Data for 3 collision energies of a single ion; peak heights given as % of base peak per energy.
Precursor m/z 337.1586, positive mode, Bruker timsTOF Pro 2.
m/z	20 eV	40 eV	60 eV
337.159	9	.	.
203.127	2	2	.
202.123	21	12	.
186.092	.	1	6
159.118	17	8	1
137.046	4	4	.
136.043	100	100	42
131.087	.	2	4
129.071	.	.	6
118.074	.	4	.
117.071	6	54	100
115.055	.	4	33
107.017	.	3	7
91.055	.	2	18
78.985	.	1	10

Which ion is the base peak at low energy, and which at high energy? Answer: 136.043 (C4H10NO2S+) and 117.071 (C9H9+), respectively.
ADDUCT	[M+H]+
FORMULA	C17H24N2O3S
SMILES	CC1(CNC(=O)N2CCS(=O)(=O)CC2)CCCc2ccccc21
NAME	N-[(1-methyl-1,2,3,4-tetrahydronaphthalen-1-yl)methyl]-1,1-dioxo-1lambda6-thiomorpholine-4-carboxamide
